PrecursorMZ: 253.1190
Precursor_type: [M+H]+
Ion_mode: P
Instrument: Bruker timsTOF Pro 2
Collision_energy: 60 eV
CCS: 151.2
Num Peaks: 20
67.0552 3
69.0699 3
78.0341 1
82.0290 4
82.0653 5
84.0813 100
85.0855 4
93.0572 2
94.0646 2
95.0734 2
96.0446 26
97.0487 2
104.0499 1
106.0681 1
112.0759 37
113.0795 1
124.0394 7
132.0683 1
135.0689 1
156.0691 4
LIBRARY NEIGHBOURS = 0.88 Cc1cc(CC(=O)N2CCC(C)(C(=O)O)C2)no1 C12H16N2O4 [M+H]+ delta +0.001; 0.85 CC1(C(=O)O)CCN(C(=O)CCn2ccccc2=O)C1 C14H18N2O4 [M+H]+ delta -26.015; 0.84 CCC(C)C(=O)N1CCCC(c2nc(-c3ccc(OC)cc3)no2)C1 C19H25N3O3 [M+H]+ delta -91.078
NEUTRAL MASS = 252.1110
CANDIDATE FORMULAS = C9H17FN2O5 (-1.7 ppm), C12H16N2O4 (+2.8 ppm), C7H17ClN6O2 (+6.2 ppm); 15 CHNOPSFCl formulas within 10 ppm
FORMULA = C12H16N2O4
FRAGMENTS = 124.0394 C6H6NO2+, 112.0759 C6H10NO+, 96.0446 C5H6NO+, 84.0813 C5H10N+, 82.0653 C5H8N+, 82.0290 C4H4NO+, 69.0699 C5H9+
DIAGNOSTIC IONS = 84.0813 = tetrahydropyridinium (piperidine type)
GROUPS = carboxylic acid, amide, piperidine
SMILES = Cc1cc(CC(=O)N2CCCC(C(=O)O)C2)no1
NAME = 1-[2-(5-methyl-1,2-oxazol-3-yl)acetyl]piperidine-3-carboxylic acid
